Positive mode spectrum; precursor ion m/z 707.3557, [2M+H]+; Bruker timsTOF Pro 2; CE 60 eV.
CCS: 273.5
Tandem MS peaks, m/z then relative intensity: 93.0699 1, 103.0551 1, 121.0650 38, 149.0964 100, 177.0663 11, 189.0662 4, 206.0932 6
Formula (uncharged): C20H23N3O3. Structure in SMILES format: CCOc1ccc(C(C)NCc2nnc(-c3ccc(OC)cc3)o2)cc1.
